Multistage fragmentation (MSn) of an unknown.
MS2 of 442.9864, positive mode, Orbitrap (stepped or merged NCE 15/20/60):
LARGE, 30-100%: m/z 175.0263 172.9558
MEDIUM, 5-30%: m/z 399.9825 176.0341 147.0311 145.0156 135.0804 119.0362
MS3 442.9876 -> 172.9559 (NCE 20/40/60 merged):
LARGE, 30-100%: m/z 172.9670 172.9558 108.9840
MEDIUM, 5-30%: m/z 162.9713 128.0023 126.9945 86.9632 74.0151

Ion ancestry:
C17H13Cl2N2O6S+ -(C10H10N2O5S)-> C7H3Cl2O+
adduct: [M+H]+
formula: C17H12Cl2N2O6S
smiles: Clc1ccc(C(=O)c2oc3cc(OS(C)(=O)=O)ccc3c2NC(N)=O)c(Cl)c1
name: Lirimilast
